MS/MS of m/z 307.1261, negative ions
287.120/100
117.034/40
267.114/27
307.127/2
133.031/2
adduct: [M-H]-
formula: C16H18F2N2O2
fragments: 287.120 C16H16FN2O2-; 267.114 C16H15N2O2-; 117.034 C8H5O-
smiles: C1(CNC(=O)c2coc3ccccc23)CCCN1CC(F)F
instrument: Bruker timsTOF Pro 2
collision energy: 20 eV
ccs: 170.6
